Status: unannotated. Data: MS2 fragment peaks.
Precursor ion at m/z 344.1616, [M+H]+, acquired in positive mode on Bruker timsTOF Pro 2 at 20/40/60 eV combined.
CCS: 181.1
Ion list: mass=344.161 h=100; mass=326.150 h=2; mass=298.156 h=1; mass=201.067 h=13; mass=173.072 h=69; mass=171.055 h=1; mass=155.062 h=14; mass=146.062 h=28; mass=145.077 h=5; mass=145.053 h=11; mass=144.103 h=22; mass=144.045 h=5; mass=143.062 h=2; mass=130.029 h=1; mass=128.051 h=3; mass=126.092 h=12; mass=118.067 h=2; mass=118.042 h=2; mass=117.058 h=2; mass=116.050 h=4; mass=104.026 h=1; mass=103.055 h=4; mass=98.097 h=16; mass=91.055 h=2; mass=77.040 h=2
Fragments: 173.072 C10H9N2O+, 155.062 C10H7N2+, 146.062 C9H8NO+, 144.103 C7H14NO2+, 98.097 C6H12N+
Formula: C18H21N3O4
Rdbe: 10
Smiles: CC1CC(C(=O)O)CN(C(=O)Cc2nn(C)c(=O)c3ccccc23)C1
